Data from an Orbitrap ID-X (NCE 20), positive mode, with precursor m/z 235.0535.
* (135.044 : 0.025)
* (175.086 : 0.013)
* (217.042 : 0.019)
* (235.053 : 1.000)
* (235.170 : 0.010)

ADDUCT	[M+H]+
FORMULA	C11H10N2O2S
SMILES	Nc1ncc(Cc2cccc(C(=O)O)c2)s1
